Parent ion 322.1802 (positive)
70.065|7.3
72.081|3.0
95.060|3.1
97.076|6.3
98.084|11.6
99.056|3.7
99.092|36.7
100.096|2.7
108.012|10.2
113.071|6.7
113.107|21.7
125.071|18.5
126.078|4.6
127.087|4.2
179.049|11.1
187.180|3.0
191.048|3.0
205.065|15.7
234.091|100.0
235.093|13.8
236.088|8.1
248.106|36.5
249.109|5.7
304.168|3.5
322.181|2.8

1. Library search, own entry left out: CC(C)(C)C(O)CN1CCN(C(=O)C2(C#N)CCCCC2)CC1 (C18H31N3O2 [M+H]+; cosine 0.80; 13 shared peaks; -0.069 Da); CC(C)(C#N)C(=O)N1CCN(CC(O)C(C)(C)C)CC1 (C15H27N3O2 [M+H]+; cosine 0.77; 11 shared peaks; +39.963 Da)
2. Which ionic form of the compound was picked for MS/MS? [M+H]+
3. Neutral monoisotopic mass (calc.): 321.1722
4. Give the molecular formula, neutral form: C13H27N3O4S
5. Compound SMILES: CC(C)(C)C(O)CN1CCN(C(=O)CNS(C)(=O)=O)CC1
6. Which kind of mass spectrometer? Bruker timsTOF Pro 2
7. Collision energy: 40 eV
8. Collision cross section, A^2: 173.5
